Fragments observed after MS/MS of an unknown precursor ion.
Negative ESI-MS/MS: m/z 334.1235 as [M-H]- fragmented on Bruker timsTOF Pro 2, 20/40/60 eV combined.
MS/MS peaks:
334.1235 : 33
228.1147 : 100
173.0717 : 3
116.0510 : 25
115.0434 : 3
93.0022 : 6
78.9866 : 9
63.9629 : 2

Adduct [M-H]- -> M = 334.1235 + 1.0073 = 335.1308 Da
57 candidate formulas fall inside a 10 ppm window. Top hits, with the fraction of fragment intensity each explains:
C16H21N3O3S +1.2 ppm, 100%
C14H26NO4PS -3.7 ppm, 100%
C10H22N7O2PS +4.3 ppm, 100%
Parsimony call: C16H21N3O3S (+1.2 ppm, RDBE 8) beats C14H26NO4PS, which covers the fragments equally but needs more heteroatom kinds.
Explained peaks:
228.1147 C13H14N3O-, loss of C3H6O2S
173.0717 C10H9N2O-, loss of C6H11NO2S
116.0510 C8H6N-, loss of C8H14N2O3S
93.0022 C2H5O2S-, loss of C14H15N3O
78.9866 CH3O2S-, loss of C15H17N3O
Substructures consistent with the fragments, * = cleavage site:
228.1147 *N1CCN(C(=O)c2cc3ccccc3[nH]2)CC1
116.0510 *c1cc2ccccc2[nH]1
93.0022 *CS(C)(=O)=O
78.9866 *S(C)(=O)=O
These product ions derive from C1CN(CCS(C)(=O)=O)CCN1C(=O)c1cc2ccccc2[nH]1, molecular formula C16H21N3O3S.
